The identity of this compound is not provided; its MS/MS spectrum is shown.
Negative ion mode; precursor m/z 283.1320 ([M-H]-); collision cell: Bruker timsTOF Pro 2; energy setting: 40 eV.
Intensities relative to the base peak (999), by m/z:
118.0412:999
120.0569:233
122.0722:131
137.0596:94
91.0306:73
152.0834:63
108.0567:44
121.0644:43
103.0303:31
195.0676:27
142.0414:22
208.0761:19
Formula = C14H16N6O
Smiles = COC1CC(c2nc(C)n[nH]2)N(c2ccc(C#N)nc2)C1
